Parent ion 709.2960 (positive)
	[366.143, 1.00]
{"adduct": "[2M+Na]+", "formula": "C18H21N3O4", "precursor_ion": "C36H42N6NaO8+", "rdbe": "10", "instrument": "Bruker timsTOF Pro 2", "collision_energy": "40 eV", "ccs": "249.5"}
